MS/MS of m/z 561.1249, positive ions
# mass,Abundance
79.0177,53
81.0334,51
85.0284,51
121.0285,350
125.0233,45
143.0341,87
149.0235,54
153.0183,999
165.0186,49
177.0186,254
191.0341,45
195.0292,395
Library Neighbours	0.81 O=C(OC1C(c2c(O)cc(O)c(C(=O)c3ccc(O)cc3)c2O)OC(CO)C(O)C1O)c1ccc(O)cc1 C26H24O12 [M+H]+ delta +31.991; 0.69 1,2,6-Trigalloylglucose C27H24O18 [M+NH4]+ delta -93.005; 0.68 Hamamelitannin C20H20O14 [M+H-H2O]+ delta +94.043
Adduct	[M+H]+
Neutral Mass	560.1166
Formula	C26H24O14
Fragments	195.0292 C9H7O5+, 153.0183 C7H5O4+, 121.0285 C7H5O2+
Class	Organic oxygen compounds > Organooxygen compounds > Carbohydrates and carbohydrate conjugates
Smiles	O=C(OC1C(c2c(O)cc(O)c(C(=O)c3ccc(O)cc3)c2O)OC(CO)C(O)C1O)c1cc(O)c(O)c(O)c1
Instrument	Orbitrap ID-X
Collision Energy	NCE 60
